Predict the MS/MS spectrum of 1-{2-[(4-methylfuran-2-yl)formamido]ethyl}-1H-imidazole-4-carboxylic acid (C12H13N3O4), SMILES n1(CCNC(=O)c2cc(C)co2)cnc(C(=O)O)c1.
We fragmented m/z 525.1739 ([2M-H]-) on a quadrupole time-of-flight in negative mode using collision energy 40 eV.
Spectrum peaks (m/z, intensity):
<peak_mz>262.0834 218.0936 191.0825 111.0202 67.0307</peak_mz>
<rel>18 19 9 100 3</rel>
<annotation>"C12H12N3O4-" "C11H12N3O2-" "" "C4H3N2O2-" "C3H3N2-"</annotation>
Ion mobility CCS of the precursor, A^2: 207.7
